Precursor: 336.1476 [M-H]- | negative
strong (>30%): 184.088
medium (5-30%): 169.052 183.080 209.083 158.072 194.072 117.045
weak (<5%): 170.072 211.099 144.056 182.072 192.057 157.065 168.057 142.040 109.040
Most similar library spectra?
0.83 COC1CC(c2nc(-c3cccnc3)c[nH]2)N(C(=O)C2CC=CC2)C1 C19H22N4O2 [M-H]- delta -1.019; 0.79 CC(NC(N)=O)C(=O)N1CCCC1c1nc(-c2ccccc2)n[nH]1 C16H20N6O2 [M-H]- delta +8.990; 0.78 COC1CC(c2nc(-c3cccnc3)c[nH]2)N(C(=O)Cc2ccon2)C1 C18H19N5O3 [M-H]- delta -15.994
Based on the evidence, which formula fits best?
C18H19N5O2
Annotate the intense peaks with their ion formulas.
211.099 C12H11N4-, 209.083 C12H9N4-, 194.072 C12H8N3-, 184.088 C11H10N3-, 170.072 C10H8N3-, 169.052 C9H5N4-, 158.072 C9H8N3-, 117.045 C7H5N2-
In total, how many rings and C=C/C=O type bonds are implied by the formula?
12
Annotated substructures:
amide, methoxy, pyridine, pyrrolidine, imidazole
Structure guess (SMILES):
COC1CC(c2nc(-c3cccnc3)c[nH]2)N(C(=O)c2ccc[nH]2)C1
Which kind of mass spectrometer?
Bruker timsTOF Pro 2
Collision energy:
60 eV
CCS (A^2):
182.7
